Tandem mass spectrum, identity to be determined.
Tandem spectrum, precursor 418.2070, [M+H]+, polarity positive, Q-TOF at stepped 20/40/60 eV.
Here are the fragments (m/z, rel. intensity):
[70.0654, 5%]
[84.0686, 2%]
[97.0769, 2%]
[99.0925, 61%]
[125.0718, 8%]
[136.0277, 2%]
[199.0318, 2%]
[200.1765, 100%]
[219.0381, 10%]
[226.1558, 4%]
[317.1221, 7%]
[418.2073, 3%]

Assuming [M+H]+, what neutral mass results? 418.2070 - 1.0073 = 417.1997 Da.
Considering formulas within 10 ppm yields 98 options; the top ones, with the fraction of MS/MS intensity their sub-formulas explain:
C18H26F3N5O3 +2.3 ppm, 100%
C12H28FN7O8 +3.3 ppm, 100%
C20H27N5O5 -3.6 ppm, 100%
Fragment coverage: C18H26F3N5O3 equals C20H27N5O5. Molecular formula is C18H26F3N5O3 (+2.3 ppm, RDBE 7).
So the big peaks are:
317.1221 C13H16F3N4O2+, loss of C5H11NO
219.0381 C8H6F3N2O2+, loss of C10H21N3O
200.1765 C10H22N3O+, loss of C8H5F3N2O2
99.0925 C5H11N2+, loss of C13H16F3N3O3
70.0654 C4H8N+, loss of C14H19F3N4O3
Likely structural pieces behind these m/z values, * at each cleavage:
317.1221 *CN1CCN(C(=O)Nc2ccc(OCC(F)(F)F)nc2)CC1
219.0381 *C(=O)Nc1ccc(OCC(F)(F)F)nc1
200.1765 *N1CCN(CC(=O)NC(C)CC)CC1
99.0925 *CN1CCN(*)CC1
Answer: C18H26F3N5O3, C(C)(CC)NC(=O)CN1CCN(C(=O)Nc2ccc(OCC(F)(F)F)nc2)CC1
